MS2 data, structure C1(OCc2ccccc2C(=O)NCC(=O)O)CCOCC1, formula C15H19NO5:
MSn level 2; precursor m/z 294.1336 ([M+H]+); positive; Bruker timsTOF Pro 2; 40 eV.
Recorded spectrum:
91.0550 11 (C7H7+) | 118.0662 2 (C8H8N+) | 119.0498 6 (C8H7O+) | 135.0450 20 (C8H7O2+) | 146.0608 100 (C9H8NO+) | 192.0663 6 (C10H10NO3+)
Collision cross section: 170.6
